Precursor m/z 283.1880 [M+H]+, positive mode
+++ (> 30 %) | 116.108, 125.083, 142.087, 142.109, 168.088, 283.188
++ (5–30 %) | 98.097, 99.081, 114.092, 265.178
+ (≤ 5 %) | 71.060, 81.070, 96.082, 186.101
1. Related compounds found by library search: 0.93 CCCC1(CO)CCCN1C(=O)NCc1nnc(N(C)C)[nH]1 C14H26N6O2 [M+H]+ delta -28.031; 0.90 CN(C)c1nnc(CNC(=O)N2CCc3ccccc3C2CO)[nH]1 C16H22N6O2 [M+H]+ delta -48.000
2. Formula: C12H22N6O2
3. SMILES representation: CN(C)c1nnc(CNC(=O)N2CCCC2(C)CO)[nH]1
4. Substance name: N-{[5-(dimethylamino)-4H-1,2,4-triazol-3-yl]methyl}-2-(hydroxymethyl)-2-methylpyrrolidine-1-carboxamide
5. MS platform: Bruker timsTOF Pro 2
6. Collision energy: 20 eV
7. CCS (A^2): 166.3
